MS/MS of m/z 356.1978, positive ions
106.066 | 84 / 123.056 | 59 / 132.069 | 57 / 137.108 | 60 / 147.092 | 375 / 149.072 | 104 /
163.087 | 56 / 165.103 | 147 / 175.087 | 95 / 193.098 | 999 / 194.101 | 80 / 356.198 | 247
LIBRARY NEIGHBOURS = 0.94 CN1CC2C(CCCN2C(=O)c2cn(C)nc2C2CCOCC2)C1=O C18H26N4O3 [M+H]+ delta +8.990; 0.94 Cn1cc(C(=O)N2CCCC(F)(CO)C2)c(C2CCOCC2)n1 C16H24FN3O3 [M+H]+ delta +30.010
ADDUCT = [M+H]+
CANDIDATE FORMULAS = C20H25N3O3 (+2.6 ppm), C10H29N9OS2 (-8.8 ppm), C13H30N3O6P (+9.3 ppm); 42 CHNOPSFCl formulas within 10 ppm
FORMULA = C20H25N3O3
SMILES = CC1COc2ccccc2CN1C(=O)c1cn(C)nc1C1CCOCC1
NAME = 3-methyl-4-[1-methyl-3-(oxan-4-yl)-1H-pyrazole-4-carbonyl]-2,3,4,5-tetrahydro-1,4-benzoxazepine
INSTRUMENT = Bruker timsTOF Pro 2
COLLISION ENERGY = 20/40/60 eV combined
CCS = 178.7
